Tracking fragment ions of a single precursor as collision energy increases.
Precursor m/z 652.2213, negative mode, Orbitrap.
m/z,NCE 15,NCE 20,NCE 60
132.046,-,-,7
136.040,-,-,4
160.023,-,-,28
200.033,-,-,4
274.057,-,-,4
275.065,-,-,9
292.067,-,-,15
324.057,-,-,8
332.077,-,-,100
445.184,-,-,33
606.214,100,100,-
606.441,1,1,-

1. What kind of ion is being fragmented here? [M+HCOO]-
2. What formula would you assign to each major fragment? 606.214 C32H31F3N5O2S-
3. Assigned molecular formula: C32H32F3N5O2S
4. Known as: ALW-II-41-27
5. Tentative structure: CCN1CCN(Cc2ccc(NC(=O)c3ccc(C)c(NC(=O)c4cncc(-c5cccs5)c4)c3)cc2C(F)(F)F)CC1
